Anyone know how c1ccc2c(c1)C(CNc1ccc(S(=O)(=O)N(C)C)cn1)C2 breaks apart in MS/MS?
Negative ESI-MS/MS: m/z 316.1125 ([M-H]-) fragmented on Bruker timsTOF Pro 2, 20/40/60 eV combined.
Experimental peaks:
[92.039=6;117.046=20;130.067=20;155.999=4;193.078=3;200.051=4;207.093=38;208.100=65;224.096=18;254.052=16;257.038=5;272.062=16;316.113=100]
